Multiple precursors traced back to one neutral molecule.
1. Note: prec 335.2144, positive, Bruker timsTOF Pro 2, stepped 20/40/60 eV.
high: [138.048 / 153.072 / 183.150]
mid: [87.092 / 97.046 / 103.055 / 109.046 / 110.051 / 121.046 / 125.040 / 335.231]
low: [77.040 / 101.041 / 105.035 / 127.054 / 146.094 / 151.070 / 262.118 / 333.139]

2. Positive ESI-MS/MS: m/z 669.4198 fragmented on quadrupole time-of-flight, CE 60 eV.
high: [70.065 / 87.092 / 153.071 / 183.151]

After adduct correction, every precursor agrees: 334.2071 from 335.2144 as [M+H]+; 334.2063 from 669.4198 as [2M+H]+.
{"formula": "C19H27FN2O2", "fragments": "from the [M+H]+ precursor, 183.150 C10H19N2O+; 153.072 C9H10FO+; 138.048 C8H7FO+; 125.040 C7H6FO+; 87.092 C4H11N2+", "smiles": "COc1cc(C(C)NC2CCN(C(=O)C3CCCC3)C2)ccc1F"}
